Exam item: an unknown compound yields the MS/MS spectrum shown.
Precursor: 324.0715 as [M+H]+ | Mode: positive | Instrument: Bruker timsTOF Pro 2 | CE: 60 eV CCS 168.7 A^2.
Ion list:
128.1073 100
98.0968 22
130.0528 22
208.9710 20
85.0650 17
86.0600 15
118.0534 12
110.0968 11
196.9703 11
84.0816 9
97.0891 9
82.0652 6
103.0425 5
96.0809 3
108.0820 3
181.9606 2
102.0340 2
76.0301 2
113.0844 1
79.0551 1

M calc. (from [M+H]+): 324.0715 - 1.0073 = 323.0642 Da
The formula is C14H18BrN3O (+2.8 ppm, RDBE 7).
The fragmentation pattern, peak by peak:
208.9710 C8H6BrN2+, loss of C6H13NO
196.9703 C7H6BrN2+, loss of C7H13NO
130.0528 C8H6N2+, loss of C6H13BrNO
128.1073 C7H14NO+, loss of C7H5BrN2
118.0534 C7H6N2+, loss of C7H13BrNO
110.0968 C7H12N+, loss of C7H7BrN2O
98.0968 C6H12N+, loss of C8H7BrN2O
86.0600 C4H8NO+, loss of C10H11BrN2
85.0650 C5H9O+, loss of C9H10BrN3
So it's CC1CCN(Cc2nc3cc(Br)ccc3[nH]2)CC1O, which fits C14H18BrN3O.
